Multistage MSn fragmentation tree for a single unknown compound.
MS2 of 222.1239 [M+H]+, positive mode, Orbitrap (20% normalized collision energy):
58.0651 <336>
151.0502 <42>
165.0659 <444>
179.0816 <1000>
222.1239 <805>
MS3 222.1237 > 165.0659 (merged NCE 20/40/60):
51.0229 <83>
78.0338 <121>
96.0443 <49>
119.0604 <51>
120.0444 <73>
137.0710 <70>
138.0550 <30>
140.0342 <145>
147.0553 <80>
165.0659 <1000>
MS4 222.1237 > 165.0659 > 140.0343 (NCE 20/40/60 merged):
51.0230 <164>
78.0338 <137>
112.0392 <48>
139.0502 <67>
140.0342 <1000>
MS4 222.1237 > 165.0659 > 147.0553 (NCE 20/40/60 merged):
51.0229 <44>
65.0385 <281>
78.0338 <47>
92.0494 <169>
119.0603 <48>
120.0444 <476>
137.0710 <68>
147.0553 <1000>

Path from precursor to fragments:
C11H16N3O2+ -(C3H7N)-> C8H9N2O2+ -(H2O)-> C8H7N2O+
{"formula": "C11H15N3O2", "smiles": "C1CCN(c2ccc(C(=O)O)cn2)CCN1"}
